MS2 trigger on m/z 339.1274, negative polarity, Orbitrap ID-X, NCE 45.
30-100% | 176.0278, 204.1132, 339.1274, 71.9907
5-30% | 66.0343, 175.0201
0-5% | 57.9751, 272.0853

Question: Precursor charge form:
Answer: [M-H]-
Question: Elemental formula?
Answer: C18H20N4OS
Question: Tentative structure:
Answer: c1(-c2csc(NC(=O)C(CC(C)C)n3cccc3)n2)cccnc1
